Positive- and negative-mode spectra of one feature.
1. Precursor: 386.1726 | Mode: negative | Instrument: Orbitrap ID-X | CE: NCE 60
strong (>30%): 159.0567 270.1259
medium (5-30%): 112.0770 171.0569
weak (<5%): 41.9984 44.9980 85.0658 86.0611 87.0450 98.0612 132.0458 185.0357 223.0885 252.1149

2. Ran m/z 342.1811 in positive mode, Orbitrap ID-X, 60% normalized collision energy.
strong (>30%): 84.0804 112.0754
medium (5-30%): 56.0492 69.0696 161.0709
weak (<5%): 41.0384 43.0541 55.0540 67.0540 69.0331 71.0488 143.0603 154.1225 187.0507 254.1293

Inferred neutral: 341.1744 from 386.1726 as [M+HCOO]-; 341.1738 from 342.1811 as [M+H]+
Formula	C19H23N3O3
Fragments	from the [M+HCOO]- precursor, 270.1259 C15H16N3O2-; 171.0569 C10H7N2O-; 159.0567 C9H7N2O-; 112.0770 C6H10NO-; 86.0611 C4H8NO-
Smiles	CCCC(=O)N1CCCC(C(=O)Nc2cccc3c(=O)[nH]ccc23)C1
